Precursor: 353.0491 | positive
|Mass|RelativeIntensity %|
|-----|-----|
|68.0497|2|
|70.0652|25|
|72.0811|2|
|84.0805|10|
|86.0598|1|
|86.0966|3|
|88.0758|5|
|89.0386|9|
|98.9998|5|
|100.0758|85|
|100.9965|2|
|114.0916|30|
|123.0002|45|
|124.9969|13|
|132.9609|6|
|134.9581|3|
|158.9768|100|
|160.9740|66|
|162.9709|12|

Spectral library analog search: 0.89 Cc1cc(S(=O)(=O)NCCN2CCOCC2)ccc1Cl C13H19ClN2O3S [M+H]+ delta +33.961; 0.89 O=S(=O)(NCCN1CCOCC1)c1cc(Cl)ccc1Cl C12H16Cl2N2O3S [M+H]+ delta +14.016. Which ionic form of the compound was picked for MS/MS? [M+H]+. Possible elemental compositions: C13H18Cl2N2O3S (+0.9 ppm), C12H4F4N8O (-7.4 ppm), C10H17ClF3N2O2PS (+8.3 ppm), C9H14F2O12 (-10.0 ppm); 148 CHNOPSFCl formulas within 10 ppm. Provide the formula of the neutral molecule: C13H18Cl2N2O3S. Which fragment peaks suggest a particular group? 100.0758 = methylene-morpholinium. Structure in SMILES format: Cc1cc(Cl)c(Cl)cc1S(=O)(=O)NCCN1CCOCC1. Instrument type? Bruker timsTOF Pro 2. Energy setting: 60 eV. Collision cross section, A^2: 176.1.
